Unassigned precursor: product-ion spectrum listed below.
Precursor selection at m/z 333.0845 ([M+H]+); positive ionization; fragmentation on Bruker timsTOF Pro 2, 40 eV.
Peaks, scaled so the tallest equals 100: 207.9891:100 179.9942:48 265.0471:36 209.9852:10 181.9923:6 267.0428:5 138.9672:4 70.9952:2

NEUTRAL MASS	332.0766
FRAGMENTS	265.0471 C12H13N2OS2+, 207.9891 C9H6NOS2+, 179.9942 C8H6NS2+
FORMULA	C15H16N4OS2
RDBE	10
SMILES	Cc1nc(-c2ccsc2)sc1C(=O)NC(C)Cn1ccnc1
NAME	N-[1-(1H-imidazol-1-yl)propan-2-yl]-4-methyl-2-(thiophen-3-yl)-1,3-thiazole-5-carboxamide
